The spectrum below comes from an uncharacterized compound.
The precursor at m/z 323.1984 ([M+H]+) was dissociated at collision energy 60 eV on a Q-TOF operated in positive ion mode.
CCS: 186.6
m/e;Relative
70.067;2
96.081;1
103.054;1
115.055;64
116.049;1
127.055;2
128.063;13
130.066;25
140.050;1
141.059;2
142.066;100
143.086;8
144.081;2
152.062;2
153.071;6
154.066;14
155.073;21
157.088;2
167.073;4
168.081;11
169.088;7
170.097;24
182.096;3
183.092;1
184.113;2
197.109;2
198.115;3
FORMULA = C18H22N6
GROUPS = tertiary amine; benzene ring; indole; piperidine
SMILES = c1ccc2c(C3CCN(Cc4nnnn4C4CC4)CC3)c[nH]c2c1
